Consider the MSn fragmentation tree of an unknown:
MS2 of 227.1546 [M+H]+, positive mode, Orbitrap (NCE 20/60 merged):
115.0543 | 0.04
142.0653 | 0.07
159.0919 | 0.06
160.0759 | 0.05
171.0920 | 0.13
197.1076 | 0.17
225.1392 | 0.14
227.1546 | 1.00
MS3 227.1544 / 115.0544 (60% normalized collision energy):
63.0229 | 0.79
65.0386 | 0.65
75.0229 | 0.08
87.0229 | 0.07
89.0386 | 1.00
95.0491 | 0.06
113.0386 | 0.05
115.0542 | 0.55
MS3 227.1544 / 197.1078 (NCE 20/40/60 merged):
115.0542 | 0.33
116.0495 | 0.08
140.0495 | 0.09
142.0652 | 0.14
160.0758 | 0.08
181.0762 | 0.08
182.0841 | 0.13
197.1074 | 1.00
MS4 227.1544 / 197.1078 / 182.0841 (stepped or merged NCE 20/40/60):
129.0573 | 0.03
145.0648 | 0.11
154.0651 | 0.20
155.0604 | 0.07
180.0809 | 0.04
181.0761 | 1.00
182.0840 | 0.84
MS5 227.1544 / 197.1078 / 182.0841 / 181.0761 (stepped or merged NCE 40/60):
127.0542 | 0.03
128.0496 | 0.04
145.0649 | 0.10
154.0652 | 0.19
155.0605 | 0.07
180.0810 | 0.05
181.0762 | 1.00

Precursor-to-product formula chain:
C15H19N2+, minus C2H6 gives C13H13N2+, minus CH3 gives C12H10N2+, minus H gives C12H9N2+
Composition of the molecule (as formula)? C15H18N2. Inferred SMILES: c1ccc2nc(N3CCCCC3)cc(C)c2c1.
